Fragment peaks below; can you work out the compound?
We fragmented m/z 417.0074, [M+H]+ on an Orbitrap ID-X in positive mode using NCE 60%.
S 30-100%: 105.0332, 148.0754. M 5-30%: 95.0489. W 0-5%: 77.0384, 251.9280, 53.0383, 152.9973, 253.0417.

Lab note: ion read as [M+H]+, so M = 417.0074 - 1.0073 = 416.0001 Da.
138 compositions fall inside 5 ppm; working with C16H14Cl2N2O5S (+0.2 ppm; RDBE 10).
So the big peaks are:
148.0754 C9H10NO+, loss of C7H5Cl2NO4S
105.0332 C7H5O+, loss of C9H10Cl2N2O4S; benzoyl
77.0384 C6H5+, loss of C10H10Cl2N2O5S; phenyl
Verdict: NS(=O)(=O)c1cc(C(=O)OCCNC(=O)c2ccccc2)c(Cl)cc1Cl (formula C16H14Cl2N2O5S).
Compound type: Benzoic acids and derivatives
